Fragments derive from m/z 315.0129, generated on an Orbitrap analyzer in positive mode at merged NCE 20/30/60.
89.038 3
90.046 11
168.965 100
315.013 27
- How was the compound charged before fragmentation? [M+H]+
- What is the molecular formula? C15H11BrN2O
- What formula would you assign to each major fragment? 168.965 C7H6Br+, 90.046 C7H6+
- Structure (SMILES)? O=c1c2ccccc2ncn1Cc1ccc(Br)cc1
